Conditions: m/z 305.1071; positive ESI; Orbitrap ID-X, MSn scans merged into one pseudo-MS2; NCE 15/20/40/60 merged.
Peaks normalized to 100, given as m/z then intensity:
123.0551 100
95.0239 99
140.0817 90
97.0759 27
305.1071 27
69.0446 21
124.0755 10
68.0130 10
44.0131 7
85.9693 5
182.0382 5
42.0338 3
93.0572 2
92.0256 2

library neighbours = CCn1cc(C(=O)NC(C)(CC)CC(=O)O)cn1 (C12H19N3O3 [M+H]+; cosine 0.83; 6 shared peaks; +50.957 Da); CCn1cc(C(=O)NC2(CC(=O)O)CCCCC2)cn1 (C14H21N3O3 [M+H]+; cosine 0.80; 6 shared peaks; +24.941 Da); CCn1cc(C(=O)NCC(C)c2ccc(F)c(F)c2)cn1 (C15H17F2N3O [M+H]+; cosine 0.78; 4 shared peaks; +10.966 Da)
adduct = [M+H]+
neutral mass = 304.0994
formula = C14H16N4O2S
fragments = 140.0817 C6H10N3O+; 123.0551 C6H7N2O+; 97.0759 C5H9N2+; 95.0239 C4H3N2O+; 69.0446 C3H5N2+
smiles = c1ccc(OC)cc1NC(=S)NC(=O)c1cnn(CC)c1
name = 1-ethyl-N-[(3-methoxyphenyl)carbamothioyl]-1H-pyrazole-4-carboxamide
